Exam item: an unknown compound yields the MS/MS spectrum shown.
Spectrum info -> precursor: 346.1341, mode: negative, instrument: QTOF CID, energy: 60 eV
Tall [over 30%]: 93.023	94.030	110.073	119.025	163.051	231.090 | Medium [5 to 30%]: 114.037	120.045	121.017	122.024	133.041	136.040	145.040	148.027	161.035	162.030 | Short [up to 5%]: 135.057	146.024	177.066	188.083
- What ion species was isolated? [M-H]-
- Which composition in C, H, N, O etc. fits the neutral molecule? C16H21N5O2S
- Structure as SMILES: c1(=O)ccc(C(=O)N2CCN(c3nc(CC(C)C)ns3)CC2)c[nH]1
